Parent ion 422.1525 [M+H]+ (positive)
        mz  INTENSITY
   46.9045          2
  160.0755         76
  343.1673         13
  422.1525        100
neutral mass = 421.1460
candidate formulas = C14H27Cl2F2N5O3 (-1.6 ppm), C23H23N3O3S (-1.9 ppm), C14H25FN7O3PS (-2.1 ppm); 90 CHNOPSFCl formulas within 5 ppm
formula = C23H23N3O3S
precursor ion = C23H24N3O3S+
fragments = 343.1673 C22H21N3O+, 160.0755 C10H10NO+
rdbe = 14
smiles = CS(=O)(=O)N1CCCc2cc(C(=O)Nc3ccc(Cc4ccncc4)cc3)ccc21
instrument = Orbitrap ID-X
collision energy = 20% (normalized)
